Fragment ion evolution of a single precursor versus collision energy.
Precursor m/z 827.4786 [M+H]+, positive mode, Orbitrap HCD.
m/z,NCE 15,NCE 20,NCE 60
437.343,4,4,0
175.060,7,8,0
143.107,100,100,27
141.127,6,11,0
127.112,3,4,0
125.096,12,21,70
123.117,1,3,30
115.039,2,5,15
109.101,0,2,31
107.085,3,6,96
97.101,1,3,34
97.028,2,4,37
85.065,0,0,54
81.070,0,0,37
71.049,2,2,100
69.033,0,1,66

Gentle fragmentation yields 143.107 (C8H15O2+) as the main ion, while stronger fragmentation makes 71.049 (C4H7O+) the main ion.
FRAGMENTS: 143.107 C8H15O2+, 141.127 C9H17O+, 125.096 C8H13O+, 123.117 C9H15+, 115.039 C5H7O3+, 109.101 C8H13+, 107.085 C8H11+, 97.101 C7H13+
FORMULA: C43H70O15
CLASS: Lipids and lipid-like molecules > Steroids and steroid derivatives > Steroidal glycosides
SMILES: CC(=O)OC1C(O)COC(OC2CCC34CC35CCC3(C)C(C6(C)CCC(C(C)(C)O)O6)C(O)CC3(C)C5CC(OC3OC(CO)C(O)C(O)C3O)C4C2(C)C)C1O
NAME: Isoastragaloside II
MAIN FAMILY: Fabaceae
